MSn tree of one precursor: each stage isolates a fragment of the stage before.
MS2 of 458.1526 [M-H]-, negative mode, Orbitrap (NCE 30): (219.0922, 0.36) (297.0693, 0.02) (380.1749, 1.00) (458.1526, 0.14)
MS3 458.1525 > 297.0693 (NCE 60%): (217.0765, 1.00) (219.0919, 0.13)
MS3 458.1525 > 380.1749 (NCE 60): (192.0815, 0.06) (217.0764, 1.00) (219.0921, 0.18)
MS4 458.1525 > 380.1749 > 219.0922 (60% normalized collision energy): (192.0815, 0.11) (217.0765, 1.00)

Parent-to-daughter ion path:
C26H24N3O3S- -(C10H11NO)-> C16H13N2O2S-
C26H24N3O3S- -(CH2O2S)-> C25H22N3O- -(C10H11NO)-> C15H11N2-
{"formula": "C26H25N3O3S", "name": "Pavinetant", "smiles": "CCC(NC(=O)c1c(NS(C)(=O)=O)c(-c2ccccc2)nc2ccccc12)c1ccccc1"}
